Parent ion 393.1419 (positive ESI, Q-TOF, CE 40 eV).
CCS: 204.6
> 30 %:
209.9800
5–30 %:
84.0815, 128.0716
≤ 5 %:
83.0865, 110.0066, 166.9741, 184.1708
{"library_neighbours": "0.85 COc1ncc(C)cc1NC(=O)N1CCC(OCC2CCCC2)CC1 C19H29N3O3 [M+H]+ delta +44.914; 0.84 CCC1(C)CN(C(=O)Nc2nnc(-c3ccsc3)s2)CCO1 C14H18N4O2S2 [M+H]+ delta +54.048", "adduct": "[M+H]+", "neutral_mass": "392.1341", "candidate_formulas": "C18H24N4O2S2 (+1.4 ppm), C13H25ClN8S2 (+3.6 ppm), C25H25ClS (-4.9 ppm), C15H25F4O5P (-7.5 ppm), C15H26Cl2N6S (+7.5 ppm); 149 CHNOPSFCl formulas within 10 ppm", "formula": "C18H24N4O2S2", "groups": "urea; piperidine; thiophene", "smiles": "O=C(Nc1nnc(-c2ccsc2)s1)N1CCC(OCC2CCCC2)CC1"}
